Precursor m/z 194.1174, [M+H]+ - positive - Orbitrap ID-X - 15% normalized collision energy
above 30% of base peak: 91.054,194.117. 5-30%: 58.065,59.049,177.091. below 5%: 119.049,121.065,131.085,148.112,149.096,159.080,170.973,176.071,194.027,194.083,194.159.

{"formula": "C11H15NO2", "smiles": "CC(C)(C(=O)O)C(N)c1ccccc1", "name": "3-amino-2,2-dimethyl-3-phenylpropanoic acid"}
